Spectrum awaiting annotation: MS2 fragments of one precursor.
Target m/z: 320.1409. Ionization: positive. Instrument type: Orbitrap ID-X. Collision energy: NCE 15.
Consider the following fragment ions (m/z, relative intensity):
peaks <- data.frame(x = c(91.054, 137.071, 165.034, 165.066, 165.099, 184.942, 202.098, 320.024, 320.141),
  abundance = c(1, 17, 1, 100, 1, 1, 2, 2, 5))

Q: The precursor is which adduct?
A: [M+H]+
Q: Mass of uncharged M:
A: 319.1332
Q: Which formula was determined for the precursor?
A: C16H19FN3O3+
Q: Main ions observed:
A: 165.066 C8H9N2O2+; 137.071 C7H9N2O+
Q: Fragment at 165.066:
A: C8H9N2O2+
Q: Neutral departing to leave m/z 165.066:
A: C8H10FNO
Q: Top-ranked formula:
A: C16H18FN3O3
Q: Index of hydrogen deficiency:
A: 9
Q: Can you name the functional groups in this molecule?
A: amide, benzene ring, aryl fluoride
Q: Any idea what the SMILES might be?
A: Cc1ccc(=O)n(C(C)C(=O)NCCOc2ccc(F)cc2)n1
